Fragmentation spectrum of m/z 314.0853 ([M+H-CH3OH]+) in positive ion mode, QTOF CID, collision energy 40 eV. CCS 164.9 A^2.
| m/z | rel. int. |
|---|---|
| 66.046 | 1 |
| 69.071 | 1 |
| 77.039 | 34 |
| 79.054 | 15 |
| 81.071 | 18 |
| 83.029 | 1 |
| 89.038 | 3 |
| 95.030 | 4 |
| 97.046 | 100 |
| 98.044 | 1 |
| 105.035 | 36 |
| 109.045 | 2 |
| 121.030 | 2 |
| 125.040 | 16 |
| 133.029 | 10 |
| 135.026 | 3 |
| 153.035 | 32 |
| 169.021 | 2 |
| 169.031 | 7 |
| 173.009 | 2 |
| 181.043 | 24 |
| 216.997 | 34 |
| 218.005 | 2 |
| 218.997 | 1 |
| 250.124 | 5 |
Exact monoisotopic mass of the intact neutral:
345.1046
Ion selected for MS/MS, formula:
C14H17FNO4S+
Give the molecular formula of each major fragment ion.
216.997 C8H6FO4S+, 153.035 C8H6FO2+, 125.040 C7H6FO+, 97.046 C6H6F+, 95.030 C6H4F+, 81.071 C6H9+, 79.054 C6H7+, 77.039 C6H5+
Any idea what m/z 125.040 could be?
C7H6FO+
How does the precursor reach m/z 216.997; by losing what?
C6H11N
Informative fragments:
77.039 = phenyl
What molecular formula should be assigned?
C15H20FNO5S
Rings/DBs:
6
Does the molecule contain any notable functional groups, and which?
carboxylic acid; methoxy; sulfonamide; benzene ring; aryl fluoride
Proposed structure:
COC1CC(CCNS(=O)(=O)c2cc(C)cc(C(=O)O)c2F)C1
What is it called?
2-fluoro-3-{[2-(3-methoxycyclobutyl)ethyl]sulfamoyl}-5-methylbenzoic acid
